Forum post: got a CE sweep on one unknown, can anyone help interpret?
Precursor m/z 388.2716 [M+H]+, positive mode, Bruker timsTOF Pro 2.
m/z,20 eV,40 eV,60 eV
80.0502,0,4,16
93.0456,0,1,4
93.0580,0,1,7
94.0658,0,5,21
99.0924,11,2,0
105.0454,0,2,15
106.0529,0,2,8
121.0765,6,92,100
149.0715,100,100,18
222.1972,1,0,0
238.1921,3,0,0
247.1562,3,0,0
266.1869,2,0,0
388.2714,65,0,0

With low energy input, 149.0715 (C8H9N2O+) is the prominent product ion; with high energy input, 121.0765 (C7H9N2+) is.
Which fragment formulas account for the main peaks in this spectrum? 149.0715 C8H9N2O+, 121.0765 C7H9N2+, 105.0454 C6H5N2+, 99.0924 C5H11N2+, 94.0658 C6H8N+, 80.0502 C5H6N+. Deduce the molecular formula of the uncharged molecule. C21H33N5O2. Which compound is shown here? 2-[4-(5-cyclopropyl-1-methyl-1H-pyrazole-4-carbonyl)piperazin-1-yl]-N-(3-methylcyclohexyl)acetamide. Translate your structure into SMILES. CC1CCCC(NC(=O)CN2CCN(C(=O)c3cnn(C)c3C3CC3)CC2)C1.
